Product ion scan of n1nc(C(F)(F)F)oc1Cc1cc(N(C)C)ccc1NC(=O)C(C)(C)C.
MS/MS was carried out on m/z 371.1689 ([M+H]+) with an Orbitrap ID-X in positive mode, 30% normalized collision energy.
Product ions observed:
57.0695:999[C4H9+] 136.0988:58[C8H12N2+] 175.1102:27[C10H13N3+] 286.1029:36 287.1109:139[C12H14F3N4O+] 297.0944:44 371.1681:68[C17H22F3N4O2+]
